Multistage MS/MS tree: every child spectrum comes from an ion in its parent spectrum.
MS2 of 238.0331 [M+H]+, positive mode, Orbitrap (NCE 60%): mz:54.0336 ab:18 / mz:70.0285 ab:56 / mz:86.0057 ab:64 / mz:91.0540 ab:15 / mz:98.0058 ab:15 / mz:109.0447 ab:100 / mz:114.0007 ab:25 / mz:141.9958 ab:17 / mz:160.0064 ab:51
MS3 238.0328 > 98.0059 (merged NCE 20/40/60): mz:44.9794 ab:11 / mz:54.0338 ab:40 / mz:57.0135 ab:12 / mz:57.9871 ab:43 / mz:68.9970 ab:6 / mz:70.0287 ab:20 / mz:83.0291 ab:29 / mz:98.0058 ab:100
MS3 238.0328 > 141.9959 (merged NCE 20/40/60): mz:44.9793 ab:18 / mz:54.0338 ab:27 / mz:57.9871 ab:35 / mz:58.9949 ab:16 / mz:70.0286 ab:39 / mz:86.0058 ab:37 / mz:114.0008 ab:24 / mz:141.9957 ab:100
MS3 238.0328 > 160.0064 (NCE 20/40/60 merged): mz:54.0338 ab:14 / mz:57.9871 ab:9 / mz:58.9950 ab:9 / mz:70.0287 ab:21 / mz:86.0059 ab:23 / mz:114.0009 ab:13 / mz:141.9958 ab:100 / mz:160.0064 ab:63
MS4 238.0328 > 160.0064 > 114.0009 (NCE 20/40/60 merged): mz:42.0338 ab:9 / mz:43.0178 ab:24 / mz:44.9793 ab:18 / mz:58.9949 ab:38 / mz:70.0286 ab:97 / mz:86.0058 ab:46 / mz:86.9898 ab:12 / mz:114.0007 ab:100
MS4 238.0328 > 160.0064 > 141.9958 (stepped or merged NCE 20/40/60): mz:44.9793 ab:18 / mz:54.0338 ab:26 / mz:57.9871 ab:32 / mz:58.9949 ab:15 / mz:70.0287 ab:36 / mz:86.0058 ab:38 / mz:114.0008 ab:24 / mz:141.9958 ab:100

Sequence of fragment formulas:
C11H9FNO2S+ -(C7H5FO2)-> C4H4NS+
C11H9FNO2S+ -(C6H5F)-> C5H4NO2S+
1. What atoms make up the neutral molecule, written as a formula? C11H8FNO2S
2. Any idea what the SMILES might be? c1cc(Cc2ncc(C(=O)O)s2)ccc1F
